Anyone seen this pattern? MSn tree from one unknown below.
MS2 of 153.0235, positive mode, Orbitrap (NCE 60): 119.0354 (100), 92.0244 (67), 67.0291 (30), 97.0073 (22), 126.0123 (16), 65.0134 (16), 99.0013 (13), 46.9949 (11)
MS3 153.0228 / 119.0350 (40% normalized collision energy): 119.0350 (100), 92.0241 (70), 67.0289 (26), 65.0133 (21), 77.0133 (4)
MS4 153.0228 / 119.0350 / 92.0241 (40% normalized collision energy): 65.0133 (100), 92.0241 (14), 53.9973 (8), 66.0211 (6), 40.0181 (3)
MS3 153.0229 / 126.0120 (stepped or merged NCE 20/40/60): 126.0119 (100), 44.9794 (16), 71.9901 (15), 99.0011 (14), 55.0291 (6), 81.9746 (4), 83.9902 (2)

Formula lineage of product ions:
C5H5N4S+, minus H2S gives C5H3N4+, minus CHN gives C4H2N3+
C5H5N4S+, minus CHN gives C4H4N3S+
- which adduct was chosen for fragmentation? [M+H]+
- What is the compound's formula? C5H4N4S
- Write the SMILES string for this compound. Sc1ncnc2nc[nH]c12
- Which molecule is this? mercaptopurine
